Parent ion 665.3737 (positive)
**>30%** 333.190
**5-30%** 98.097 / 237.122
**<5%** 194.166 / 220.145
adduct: [2M+H]+
formula: C15H23F3N4O
precursor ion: C30H47F6N8O2+
rdbe: 5
groups: urea; pyrazole; trifluoromethyl
smiles: C1(c2c(C)n[nH]c2C)CCCCCN1C(=O)NCCC(F)(F)F
instrument: Bruker timsTOF Pro 2
collision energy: stepped 20/40/60 eV
ccs: 247.7
